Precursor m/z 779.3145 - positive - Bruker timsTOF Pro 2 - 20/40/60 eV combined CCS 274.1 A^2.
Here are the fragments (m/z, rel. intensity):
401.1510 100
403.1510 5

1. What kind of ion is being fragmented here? [2M+Na]+
2. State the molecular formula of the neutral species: C19H26N2O4S
